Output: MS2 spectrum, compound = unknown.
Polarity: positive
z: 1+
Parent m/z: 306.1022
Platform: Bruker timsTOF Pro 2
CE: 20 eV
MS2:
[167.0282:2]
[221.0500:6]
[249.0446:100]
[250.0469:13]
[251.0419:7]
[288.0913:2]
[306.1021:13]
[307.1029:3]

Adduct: [M+H]+
Formula: C13H15N5O2S
Smiles: COc1ccc(-n2cnnc2SCC(=O)NC2CC2)cn1
